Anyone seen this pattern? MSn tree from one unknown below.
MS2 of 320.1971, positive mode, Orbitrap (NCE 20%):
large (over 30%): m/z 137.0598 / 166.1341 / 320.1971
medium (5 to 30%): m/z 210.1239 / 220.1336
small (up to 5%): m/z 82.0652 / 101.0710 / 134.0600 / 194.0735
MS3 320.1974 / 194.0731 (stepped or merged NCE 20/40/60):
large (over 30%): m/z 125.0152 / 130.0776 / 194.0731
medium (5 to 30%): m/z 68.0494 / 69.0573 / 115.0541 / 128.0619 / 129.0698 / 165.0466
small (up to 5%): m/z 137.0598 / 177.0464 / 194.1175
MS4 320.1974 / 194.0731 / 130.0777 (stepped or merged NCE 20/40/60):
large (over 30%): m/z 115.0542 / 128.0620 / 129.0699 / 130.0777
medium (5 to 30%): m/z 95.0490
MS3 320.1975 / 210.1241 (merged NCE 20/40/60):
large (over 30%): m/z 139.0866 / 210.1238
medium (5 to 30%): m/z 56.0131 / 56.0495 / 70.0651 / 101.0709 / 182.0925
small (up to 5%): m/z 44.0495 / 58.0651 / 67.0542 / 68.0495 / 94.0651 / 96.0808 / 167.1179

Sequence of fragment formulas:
C17H26N3O3+, minus C7H10O gives C10H16N3O2+
Adduct	[M+H]+
Formula	C17H25N3O3
Smiles	CCCc1occc1C(=O)N1CCC(N2CCCNC2=O)CC1
